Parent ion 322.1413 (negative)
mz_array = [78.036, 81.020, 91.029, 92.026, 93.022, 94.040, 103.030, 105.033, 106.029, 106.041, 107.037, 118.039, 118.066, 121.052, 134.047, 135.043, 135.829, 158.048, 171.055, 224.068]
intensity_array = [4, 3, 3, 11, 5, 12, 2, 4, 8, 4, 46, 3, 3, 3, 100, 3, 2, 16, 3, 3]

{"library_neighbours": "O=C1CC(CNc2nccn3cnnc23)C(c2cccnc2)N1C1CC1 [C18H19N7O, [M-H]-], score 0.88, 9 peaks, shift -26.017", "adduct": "[M-H]-", "formula": "C16H17N7O", "smiles": "CN1C(=O)CC(CNc2nccn3cnnc23)C1c1ccncc1", "instrument": "Bruker timsTOF Pro 2", "collision_energy": "60 eV", "ccs": "178.3"}
